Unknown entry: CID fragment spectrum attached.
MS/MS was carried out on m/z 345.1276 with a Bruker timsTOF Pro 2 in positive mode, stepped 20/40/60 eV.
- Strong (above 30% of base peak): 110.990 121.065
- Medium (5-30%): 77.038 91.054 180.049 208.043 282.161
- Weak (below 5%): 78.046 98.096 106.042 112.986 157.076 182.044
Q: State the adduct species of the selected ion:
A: [M+H]+
Q: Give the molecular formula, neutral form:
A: C18H20N2O3S
Q: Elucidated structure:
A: COc1ccc(CNC(=O)C2CCCN2C(=O)c2cccs2)cc1
Q: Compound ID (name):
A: N-[(4-methoxyphenyl)methyl]-1-(thiophene-2-carbonyl)pyrrolidine-2-carboxamide
